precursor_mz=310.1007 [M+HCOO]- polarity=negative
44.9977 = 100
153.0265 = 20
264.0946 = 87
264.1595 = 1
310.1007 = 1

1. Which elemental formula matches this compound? C13H13F2N3O
2. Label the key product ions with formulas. 264.0946 C13H12F2N3O-; 153.0265 C7H3F2N2-
3. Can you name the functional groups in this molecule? amide; benzene ring; imidazole; aryl fluoride
4. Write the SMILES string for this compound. O=C(CCn1cnc2cc(F)c(F)cc21)NC1CC1
5. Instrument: Orbitrap ID-X
6. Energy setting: 15% (normalized)
